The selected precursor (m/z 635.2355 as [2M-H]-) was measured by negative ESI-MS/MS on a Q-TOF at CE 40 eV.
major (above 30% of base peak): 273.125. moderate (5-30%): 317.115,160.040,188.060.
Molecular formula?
C16H18N2O5
Proposed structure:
CC(C)CC(NC(=O)c1ccc2c(c1)C(=O)N(C)C2=O)C(=O)O
